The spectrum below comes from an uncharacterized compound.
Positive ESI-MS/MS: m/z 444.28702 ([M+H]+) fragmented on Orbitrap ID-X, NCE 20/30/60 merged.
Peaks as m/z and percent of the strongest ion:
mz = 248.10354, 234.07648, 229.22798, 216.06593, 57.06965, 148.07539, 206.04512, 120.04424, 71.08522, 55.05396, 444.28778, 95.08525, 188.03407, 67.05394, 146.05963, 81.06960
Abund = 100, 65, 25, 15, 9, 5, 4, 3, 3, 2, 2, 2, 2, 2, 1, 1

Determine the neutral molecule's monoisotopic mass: 443.2784
Which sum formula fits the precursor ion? C25H38N3O4+
Main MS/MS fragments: 248.10354 C12H14N3O3+, 229.22798 C13H29N2O+, 216.06593 C12H10NO3+, 148.07539 C9H10NO+, 57.06965 C4H9+
Note: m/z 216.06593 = C12H10NO3+
What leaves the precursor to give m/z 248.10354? C13H24O
Notable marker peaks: 57.06965 = butyl cation
Which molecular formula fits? C25H37N3O4
Hydrogen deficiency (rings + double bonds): 9
What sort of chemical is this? Quinolines and derivatives / Quinoline carboxamides
Moieties: amide, phenol, benzene ring, pyridine, long alkyl chain
Give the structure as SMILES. CCCCCCCCCCCCC(=O)NNC(=O)c1c(O)c2ccccc2n(CC)c1=O
